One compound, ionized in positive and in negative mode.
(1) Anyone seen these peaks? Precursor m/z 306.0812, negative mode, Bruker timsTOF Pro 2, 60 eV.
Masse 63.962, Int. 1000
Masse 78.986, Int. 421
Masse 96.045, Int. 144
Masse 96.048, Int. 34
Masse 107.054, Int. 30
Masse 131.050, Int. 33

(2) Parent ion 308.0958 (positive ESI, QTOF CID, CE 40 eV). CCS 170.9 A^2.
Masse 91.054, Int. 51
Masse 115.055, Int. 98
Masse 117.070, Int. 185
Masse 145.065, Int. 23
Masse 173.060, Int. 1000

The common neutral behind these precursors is 307.0885 from 306.0812 as [M-H]-, 307.0885 from 308.0958 as [M+H]+.
Question: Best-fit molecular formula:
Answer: C15H17NO4S
Question: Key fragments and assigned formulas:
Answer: from the [M-H]- precursor, 131.050 C9H7O-, 96.045 C5H6NO-, 78.986 CH3O2S-, 63.962 O2S-
Question: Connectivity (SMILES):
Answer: Cc1ccc2c(C)c(C(=O)NC3CCS(=O)(=O)C3)oc2c1
